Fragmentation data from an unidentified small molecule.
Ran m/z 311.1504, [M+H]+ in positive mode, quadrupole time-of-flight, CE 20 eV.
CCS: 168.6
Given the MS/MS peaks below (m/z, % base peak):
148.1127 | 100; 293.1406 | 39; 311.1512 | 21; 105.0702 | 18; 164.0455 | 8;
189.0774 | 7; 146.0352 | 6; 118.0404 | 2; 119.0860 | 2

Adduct [M+H]+ -> M = 311.1504 - 1.0073 = 310.1431 Da
Mass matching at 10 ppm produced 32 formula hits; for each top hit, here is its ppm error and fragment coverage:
C8H20FN8O2P +0.1 ppm, 96%
C9H20ClFN8O -0.5 ppm, 81%
C17H18N4O2 +0.5 ppm, 96%
C9H19F5N4O2 +1.0 ppm, 77%
Coverage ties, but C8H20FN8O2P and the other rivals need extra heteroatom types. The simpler C17H18N4O2 is right (+0.5 ppm; RDBE 11).
Top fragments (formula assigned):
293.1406 C17H17N4O+, loss of water (H2O)
189.0774 C9H9N4O+, loss of C8H10O
148.1127 C10H14N+, loss of C7H5N3O2
146.0352 C7H4N3O+, loss of C10H15NO
105.0702 C8H9+, loss of C9H10N4O2
Which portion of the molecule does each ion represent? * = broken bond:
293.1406 *CCN(CCc1ccccc1)C(=O)c1ccc2nc[nH]c2n1
148.1127 *CCN(*)CCc1ccccc1
146.0352 *C(=O)c1ccc2nc[nH]c2n1
105.0702 *CCc1ccccc1
Compound: O=C(c1ccc2nc[nH]c2n1)N(CCO)CCc1ccccc1; Formula: C17H18N4O2
